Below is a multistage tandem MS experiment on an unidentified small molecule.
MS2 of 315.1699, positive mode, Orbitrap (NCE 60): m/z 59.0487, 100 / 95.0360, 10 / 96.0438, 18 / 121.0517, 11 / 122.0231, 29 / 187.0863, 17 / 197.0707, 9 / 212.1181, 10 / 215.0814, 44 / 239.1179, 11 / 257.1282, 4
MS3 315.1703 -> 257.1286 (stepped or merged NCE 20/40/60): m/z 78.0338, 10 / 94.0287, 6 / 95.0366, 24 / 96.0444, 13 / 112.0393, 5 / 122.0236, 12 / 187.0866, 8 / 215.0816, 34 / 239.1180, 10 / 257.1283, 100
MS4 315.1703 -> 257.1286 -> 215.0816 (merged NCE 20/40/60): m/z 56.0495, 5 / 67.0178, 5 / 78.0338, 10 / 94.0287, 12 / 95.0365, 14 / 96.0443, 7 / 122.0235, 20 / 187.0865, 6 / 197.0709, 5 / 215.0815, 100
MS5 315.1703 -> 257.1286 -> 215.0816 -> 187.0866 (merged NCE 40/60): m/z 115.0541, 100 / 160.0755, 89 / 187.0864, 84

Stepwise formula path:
C18H23N2O3+ -(C3H6O)-> C15H17N2O2+ -(C3H6)-> C12H11N2O2+ -(CO)-> C11H11N2O+
adduct	[M+H]+
formula	C18H22N2O3
smiles	COCCOc1cc(C(=O)Nc2ccccc2C(C)C)ccn1
